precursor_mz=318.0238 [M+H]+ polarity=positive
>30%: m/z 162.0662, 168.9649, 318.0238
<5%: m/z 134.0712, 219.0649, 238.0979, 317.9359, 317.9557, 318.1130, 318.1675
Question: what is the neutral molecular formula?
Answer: C14H12BrN3O
Question: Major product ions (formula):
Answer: 168.9649 C7H6Br+; 162.0662 C8H8N3O+
Question: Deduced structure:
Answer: Brc1ccc(CNc2cc(-c3ccco3)[nH]n2)cc1
Question: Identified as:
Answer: N-(4-bromobenzyl)-N-[3-(2-furyl)-1H-pyrazol-5-yl]amine
Question: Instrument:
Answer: Orbitrap ID-X
Question: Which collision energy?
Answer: NCE 20%
